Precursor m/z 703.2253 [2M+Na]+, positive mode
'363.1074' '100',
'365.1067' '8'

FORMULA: C16H21ClN2O4
INSTRUMENT: Bruker timsTOF Pro 2
COLLISION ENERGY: 40 eV
CCS: 252.5
